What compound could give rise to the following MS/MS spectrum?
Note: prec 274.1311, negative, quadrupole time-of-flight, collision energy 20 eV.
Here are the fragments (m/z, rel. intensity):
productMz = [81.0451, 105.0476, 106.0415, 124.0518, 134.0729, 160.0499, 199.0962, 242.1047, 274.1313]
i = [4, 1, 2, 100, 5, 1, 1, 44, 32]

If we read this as [M-H]-, the neutral should be 274.1311 + 1.0073 = 275.1384 Da.
Mass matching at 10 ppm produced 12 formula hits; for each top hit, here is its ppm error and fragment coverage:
C13H17N5O2 +0.6 ppm, 99%
C10H18FN5O3 -3.6 ppm, 99%
C11H22N3O3P -5.5 ppm, 99%
Result: C13H17N5O2 (+0.6 ppm, RDBE 8). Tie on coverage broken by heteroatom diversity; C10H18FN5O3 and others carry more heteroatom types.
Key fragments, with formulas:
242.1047 C12H12N5O-, loss of methanol (CH4O)
134.0729 C7H8N3-, loss of C6H8N2O2
124.0518 C5H6N3O-, loss of C8H10N2O
81.0451 C4H5N2-, loss of C9H11N3O2
Best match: COC1CC(c2ncc[nH]2)N(C(=O)c2c[nH]c(C)n2)C1 [C13H17N5O2]
